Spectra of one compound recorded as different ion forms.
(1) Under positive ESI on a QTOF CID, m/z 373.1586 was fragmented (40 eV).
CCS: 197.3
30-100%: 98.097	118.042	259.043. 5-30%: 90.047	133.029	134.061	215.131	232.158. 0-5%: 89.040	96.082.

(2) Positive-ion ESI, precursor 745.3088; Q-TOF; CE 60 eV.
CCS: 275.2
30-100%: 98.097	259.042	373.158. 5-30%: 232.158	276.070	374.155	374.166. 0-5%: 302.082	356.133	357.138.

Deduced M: 372.1513 from 373.1586 as [M+H]+; 372.1508 from 745.3088 as [2M+H]+.
Formula: C20H24N2O3S
Fragments: from the [M+H]+ precursor, 259.043 C14H11O3S+; 232.158 C14H20N2O+; 134.061 C8H8NO+; 118.042 C8H6O+; 98.097 C6H12N+
Smiles: CC1CC(NC(=O)c2cccc(CS(=O)(=O)c3ccccc3)c2)CCN1
